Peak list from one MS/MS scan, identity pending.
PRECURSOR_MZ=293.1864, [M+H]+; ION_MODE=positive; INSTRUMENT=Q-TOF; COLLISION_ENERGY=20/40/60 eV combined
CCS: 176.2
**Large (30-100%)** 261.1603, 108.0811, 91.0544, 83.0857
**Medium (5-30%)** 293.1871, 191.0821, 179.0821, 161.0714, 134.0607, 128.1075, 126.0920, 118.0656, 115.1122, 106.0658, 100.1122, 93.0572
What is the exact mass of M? 292.1787. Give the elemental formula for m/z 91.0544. C7H7+. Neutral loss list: CH4O (methanol) to 261.1603. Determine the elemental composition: C16H24N2O3. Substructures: amide, methoxy, benzene ring. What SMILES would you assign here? N(C(=O)C(=O)Nc1ccccc1C)C(CCCC)COC.
